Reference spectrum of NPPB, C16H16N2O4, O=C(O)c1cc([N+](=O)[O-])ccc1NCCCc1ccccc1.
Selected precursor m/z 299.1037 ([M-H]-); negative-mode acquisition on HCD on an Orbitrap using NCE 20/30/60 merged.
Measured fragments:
45.9931	9
122.0243	5
137.0353	21
150.0430	9
151.0509	11
163.0510	5
255.1129	100
299.1025	31
